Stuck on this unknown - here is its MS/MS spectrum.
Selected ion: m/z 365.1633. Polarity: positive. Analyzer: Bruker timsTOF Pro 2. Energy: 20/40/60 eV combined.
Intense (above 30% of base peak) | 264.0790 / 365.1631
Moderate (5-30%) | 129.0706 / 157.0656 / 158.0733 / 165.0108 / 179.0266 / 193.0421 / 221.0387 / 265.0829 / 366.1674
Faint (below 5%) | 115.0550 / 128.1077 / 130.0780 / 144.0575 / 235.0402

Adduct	[M+H]+
Formula	C19H25ClN2O3
Smiles	CC1COCCN1CCNC(=O)C1CC12CCOc1ccc(Cl)cc12
